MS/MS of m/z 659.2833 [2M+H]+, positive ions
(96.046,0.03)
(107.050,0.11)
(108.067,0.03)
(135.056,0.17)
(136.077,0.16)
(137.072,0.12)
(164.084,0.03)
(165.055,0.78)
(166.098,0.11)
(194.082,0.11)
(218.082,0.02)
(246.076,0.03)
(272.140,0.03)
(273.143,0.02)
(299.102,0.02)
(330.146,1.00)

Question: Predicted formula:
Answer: C17H19N3O4
Question: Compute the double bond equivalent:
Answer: 10
Question: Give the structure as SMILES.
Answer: Cc1ncc(C(=O)N(C)Cc2ccc(OCC(=O)O)cc2)c(C)n1
Question: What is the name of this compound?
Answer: 2-(4-{[1-(2,4-dimethylpyrimidin-5-yl)-N-methylformamido]methyl}phenoxy)acetic acid
Question: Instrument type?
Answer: Bruker timsTOF Pro 2
Question: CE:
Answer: 60 eV
Question: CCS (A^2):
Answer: 231.6
